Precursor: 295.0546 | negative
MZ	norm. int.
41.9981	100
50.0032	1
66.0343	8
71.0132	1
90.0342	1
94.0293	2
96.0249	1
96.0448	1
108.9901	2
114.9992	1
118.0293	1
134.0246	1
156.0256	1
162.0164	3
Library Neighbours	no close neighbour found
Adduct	[M-H]-
Neutral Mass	296.0620
Candidate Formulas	C10H11F3N2O5 (-0.4 ppm), C9H17F4O2PS (-1.4 ppm), C16H9F5 (-1.9 ppm), C9H9FN8OS (+5.0 ppm); 31 CHNOPSFCl formulas within 5 ppm
Formula	C10H11F3N2O5
Precursor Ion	C10H10F3N2O5-
Fragments	41.9981 CNO-
Class	Pyrimidine nucleosides / Pyrimidine 2-deoxyribonucleosides
Name	Trifluridine
Smiles	FC(F)(F)c1cn(C2CC(O)C(CO)O2)c(=O)[nH]c1=O
Instrument	Orbitrap ID-X
Collision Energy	60% (normalized)
